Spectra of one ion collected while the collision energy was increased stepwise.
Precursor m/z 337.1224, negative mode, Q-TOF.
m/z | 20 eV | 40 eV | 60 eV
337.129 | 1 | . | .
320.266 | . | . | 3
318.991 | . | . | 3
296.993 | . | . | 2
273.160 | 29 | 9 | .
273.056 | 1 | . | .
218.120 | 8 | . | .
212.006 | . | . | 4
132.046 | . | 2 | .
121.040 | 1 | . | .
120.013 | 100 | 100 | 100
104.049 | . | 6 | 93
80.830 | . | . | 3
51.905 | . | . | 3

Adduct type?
[M-H]-
For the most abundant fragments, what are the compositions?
120.013 C3H6NO2S-, 104.049 C7H6N-
Empirical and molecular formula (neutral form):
C16H22N2O4S
Best-matching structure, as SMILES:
C=CCNS(=O)(=O)Cc1ccc(NC(=O)C2CCOCC2)cc1
